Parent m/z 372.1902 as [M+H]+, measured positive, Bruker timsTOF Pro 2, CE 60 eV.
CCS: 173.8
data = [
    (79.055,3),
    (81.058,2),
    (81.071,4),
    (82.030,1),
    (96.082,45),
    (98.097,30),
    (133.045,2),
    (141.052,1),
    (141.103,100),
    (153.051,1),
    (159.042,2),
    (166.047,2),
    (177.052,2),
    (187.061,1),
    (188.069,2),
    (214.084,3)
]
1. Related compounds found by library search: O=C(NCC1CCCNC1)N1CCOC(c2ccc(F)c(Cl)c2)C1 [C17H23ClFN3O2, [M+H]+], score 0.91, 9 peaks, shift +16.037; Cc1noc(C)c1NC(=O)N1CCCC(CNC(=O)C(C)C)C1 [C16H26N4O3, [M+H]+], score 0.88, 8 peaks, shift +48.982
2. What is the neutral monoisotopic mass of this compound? 371.1821
3. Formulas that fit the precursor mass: C13H22FN9O3 (-0.1 ppm), C15H25F4N3O3 (-0.8 ppm), C18H24F3N3O2 (+2.3 ppm), C12H29N5O6S (-2.5 ppm), C15H31ClFN3O2S (+5.3 ppm); 60 CHNOPSFCl formulas within 10 ppm
4. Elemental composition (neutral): C18H24F3N3O2
5. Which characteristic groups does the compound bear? secondary amine; urea; benzene ring; piperidine; morpholine; trifluoromethyl
6. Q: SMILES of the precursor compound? O=C(NCC1CCCNC1)N1CCOC(c2ccc(C(F)(F)F)cc2)C1
7. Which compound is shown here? N-[(piperidin-3-yl)methyl]-2-[4-(trifluoromethyl)phenyl]morpholine-4-carboxamide
